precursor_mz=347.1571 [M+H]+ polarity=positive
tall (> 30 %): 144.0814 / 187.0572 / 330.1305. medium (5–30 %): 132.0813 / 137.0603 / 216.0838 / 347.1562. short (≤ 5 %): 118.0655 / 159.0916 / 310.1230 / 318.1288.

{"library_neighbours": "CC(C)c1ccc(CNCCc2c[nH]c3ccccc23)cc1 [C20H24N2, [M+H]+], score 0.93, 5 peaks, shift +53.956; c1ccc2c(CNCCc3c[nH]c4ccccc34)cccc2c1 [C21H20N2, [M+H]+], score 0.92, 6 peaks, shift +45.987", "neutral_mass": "346.1493", "formula": "C19H20F2N2O2", "fragments": "330.1305 C19H18F2NO2+; 187.0572 C9H9F2O2+; 132.0813 C9H10N+", "neutral_losses": "H3N (ammonia) to 330.1305", "rdbe": "10", "smiles": "COc1cc(CNCCc2c[nH]c3ccccc23)ccc1OC(F)F", "instrument": "Bruker timsTOF Pro 2", "collision_energy": "20 eV", "ccs": "178.1"}
